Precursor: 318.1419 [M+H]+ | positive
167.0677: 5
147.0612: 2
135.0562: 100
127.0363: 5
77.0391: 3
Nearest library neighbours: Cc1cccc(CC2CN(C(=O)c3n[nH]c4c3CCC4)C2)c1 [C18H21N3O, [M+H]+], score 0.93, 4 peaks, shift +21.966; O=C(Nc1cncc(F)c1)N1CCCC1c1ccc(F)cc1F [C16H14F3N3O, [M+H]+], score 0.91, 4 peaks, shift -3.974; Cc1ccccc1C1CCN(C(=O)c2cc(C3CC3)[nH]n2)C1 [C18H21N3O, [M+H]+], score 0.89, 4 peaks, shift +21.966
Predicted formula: C17H17F2N3O
Assign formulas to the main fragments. 167.0677 C10H9F2+; 135.0562 C7H7N2O+; 127.0363 C7H5F2+
For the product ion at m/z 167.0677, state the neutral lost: C7H9N3O
Key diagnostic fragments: 77.0391 = phenyl
Top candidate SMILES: O=C(c1n[nH]c2c1CCC2)N1CCCC1c1ccc(F)c(F)c1
MS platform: Bruker timsTOF Pro 2
Which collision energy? 40 eV
Collision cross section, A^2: 172.9
